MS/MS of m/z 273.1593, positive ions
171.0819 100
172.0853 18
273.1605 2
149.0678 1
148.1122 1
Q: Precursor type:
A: [M+H]+
Q: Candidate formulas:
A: C16H20N2O2 (-1.7 ppm), C9H17FN8O (+4.0 ppm), C14H19F3N2 (+7.3 ppm), C8H21FN4O5 (+8.9 ppm); 15 CHNOPSFCl formulas within 10 ppm
Q: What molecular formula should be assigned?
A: C16H20N2O2
Q: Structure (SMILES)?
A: COc1ccc2cc(CN(C)CCC(N)=O)ccc2c1
Q: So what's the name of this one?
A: 3-{[(6-methoxynaphthalen-2-yl)methyl](methyl)amino}propanamide
Q: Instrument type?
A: Bruker timsTOF Pro 2
Q: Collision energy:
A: 20 eV
Q: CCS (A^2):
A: 166.4
